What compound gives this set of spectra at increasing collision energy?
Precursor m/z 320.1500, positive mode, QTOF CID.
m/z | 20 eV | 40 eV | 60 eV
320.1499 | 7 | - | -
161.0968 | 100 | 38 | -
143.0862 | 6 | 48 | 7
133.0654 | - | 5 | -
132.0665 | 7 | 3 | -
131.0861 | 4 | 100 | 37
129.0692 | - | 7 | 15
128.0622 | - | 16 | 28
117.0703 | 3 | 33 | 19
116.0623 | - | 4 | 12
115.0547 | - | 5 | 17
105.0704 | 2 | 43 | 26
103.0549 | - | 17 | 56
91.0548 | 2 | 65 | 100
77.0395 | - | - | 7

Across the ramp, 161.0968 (C11H13O+) is the base peak at the low end and 91.0548 (C7H7+) at the high end.
How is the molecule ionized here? [M+H]+. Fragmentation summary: 161.0968 C11H13O+, 143.0862 C11H11+, 131.0861 C10H11+, 129.0692 C10H9+, 128.0622 C10H8+, 117.0703 C9H9+, 116.0623 C9H8+, 115.0547 C9H7+. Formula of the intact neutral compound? C17H21NO5. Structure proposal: O=C(O)C1CN(C(=O)C2(c3ccccc3)CCOCC2)CCO1.
